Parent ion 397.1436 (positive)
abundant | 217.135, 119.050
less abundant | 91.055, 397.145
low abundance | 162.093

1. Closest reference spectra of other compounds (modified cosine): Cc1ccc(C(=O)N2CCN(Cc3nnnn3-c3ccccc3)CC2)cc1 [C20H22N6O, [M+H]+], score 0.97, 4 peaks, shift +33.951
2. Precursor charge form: [M+H]+
3. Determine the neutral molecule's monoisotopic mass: 396.1353
4. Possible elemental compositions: C19H17F5N4 (-2.6 ppm), C21H21ClN4O2 (+2.6 ppm), C15H21F4N4O2P (+6.3 ppm), C15H28N2O6S2 (-6.4 ppm); 159 CHNOPSFCl formulas within 10 ppm
5. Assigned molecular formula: C21H21ClN4O2
6. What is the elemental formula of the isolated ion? C21H22ClN4O2+
7. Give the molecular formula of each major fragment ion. 162.093 C10H12NO+, 119.050 C8H7O+, 91.055 C7H7+
8. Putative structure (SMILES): Clc1ccccc1-c1nnc(CN2CCN(C(=O)c3ccc(C)cc3)CC2)o1
9. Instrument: Bruker timsTOF Pro 2
10. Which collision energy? stepped 20/40/60 eV
11. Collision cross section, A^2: 201.1
